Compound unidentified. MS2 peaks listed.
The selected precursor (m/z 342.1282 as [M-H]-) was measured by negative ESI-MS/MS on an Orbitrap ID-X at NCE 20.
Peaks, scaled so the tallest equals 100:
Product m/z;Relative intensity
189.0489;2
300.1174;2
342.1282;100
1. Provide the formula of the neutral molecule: C18H21N3O2S
2. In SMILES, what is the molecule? CC(=O)N1CCC(C(=O)Nc2nc(-c3ccccc3C)cs2)CC1
